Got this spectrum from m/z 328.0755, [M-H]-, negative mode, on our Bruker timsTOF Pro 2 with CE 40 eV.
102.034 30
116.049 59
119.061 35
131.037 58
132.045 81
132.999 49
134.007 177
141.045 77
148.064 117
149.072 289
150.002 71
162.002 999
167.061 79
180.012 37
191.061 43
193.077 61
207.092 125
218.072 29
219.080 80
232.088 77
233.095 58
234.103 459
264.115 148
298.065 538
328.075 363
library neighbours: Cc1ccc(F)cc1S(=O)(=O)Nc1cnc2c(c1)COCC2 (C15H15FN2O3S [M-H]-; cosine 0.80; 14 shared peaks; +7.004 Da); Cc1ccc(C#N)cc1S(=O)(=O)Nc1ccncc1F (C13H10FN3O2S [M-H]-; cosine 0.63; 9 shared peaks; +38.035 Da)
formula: C16H15N3O3S
fragments: 298.065 C15H12N3O2S-; 162.002 C8H4NOS-; 149.072 C8H9N2O-; 148.064 C8H8N2O-; 134.007 C7H4NS-
groups: nitrile, sulfonamide, benzene ring, pyridine
smiles: Cc1ccc(C#N)cc1S(=O)(=O)Nc1cnc2c(c1)COCC2
name: 5-cyano-2-methyl-N-{5H,7H,8H-pyrano[4,3-b]pyridin-3-yl}benzene-1-sulfonamide
